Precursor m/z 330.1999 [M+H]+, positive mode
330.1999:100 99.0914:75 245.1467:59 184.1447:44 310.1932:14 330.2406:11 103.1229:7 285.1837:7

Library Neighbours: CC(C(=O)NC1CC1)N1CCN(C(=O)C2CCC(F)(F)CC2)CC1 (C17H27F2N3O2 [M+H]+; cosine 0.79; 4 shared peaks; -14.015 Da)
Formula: C16H25F2N3O2
Groups: amide; tertiary amine; piperazine
Smiles: O=C(CN1CCN(C(=O)C2CCCC(F)(F)C2)CC1)NC1CC1
Name: N-cyclopropyl-2-[4-(3,3-difluorocyclohexanecarbonyl)piperazin-1-yl]acetamide
Instrument: Orbitrap ID-X
Collision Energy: NCE 20%
